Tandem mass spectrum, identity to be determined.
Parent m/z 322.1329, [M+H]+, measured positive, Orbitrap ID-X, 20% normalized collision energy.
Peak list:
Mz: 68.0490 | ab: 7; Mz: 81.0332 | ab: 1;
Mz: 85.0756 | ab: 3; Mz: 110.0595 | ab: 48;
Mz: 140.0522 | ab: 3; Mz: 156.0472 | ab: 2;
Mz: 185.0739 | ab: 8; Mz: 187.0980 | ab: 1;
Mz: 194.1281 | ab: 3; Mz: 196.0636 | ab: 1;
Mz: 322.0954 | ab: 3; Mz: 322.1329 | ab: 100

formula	C14H19N5O2S
smiles	Cc1nnsc1C(=O)N1CCN(Cc2c(C)noc2C)CC1
